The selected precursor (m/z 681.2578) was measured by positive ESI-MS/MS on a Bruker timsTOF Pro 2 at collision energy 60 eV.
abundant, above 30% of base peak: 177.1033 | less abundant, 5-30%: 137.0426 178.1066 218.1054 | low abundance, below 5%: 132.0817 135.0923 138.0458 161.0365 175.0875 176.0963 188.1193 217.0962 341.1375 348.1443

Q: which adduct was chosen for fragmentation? [2M+H]+
Give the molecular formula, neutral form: C19H20N2O2S
RDBE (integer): 11
What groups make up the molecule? amide, thioether, benzene ring
Output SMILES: CC(=O)N1CCc2cc(NC(=O)CSc3ccc(C)cc3)ccc21
